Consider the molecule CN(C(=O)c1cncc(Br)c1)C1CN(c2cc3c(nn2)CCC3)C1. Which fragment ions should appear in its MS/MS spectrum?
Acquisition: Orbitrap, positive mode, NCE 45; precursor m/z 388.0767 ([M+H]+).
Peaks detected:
146.0710:41[C8H8N3+] 148.0867:59[C8H10N3+] 174.1025:999[C10H12N3+] 183.9394:78[C6H3BrNO+] 196.9708:32[C7H6BrN2+] 210.9866:36[C8H8BrN2+] 252.9974:37[C10H10BrN2O+] 388.0778:55[C17H19BrN5O+]
